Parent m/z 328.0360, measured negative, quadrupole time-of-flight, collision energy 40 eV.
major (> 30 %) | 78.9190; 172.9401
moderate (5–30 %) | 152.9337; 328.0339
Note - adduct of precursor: [M-H]-
Neutral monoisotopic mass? 329.0427
Best-fit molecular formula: C14H17BrFNO2
The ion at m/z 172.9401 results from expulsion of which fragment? C8H13NO2
Identify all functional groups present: amide, alcohol, benzene ring, aryl fluoride, aryl bromide
Identify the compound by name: 4-bromo-3-fluoro-N-(4-hydroxy-4-methylcyclohexyl)benzamide
Propose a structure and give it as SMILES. CC1(O)CCC(NC(=O)c2ccc(Br)c(F)c2)CC1
